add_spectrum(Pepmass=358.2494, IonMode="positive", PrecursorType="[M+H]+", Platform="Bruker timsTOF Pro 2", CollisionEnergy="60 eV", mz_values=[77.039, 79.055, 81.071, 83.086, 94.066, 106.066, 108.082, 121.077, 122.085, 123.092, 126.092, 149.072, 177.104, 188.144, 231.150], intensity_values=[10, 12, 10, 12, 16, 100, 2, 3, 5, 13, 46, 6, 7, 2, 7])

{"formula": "C21H31N3O2", "rdbe": "8", "smiles": "Cc1cnccc1CNC(=O)C1CCC(NC(=O)CC2CCCC2)CC1"}
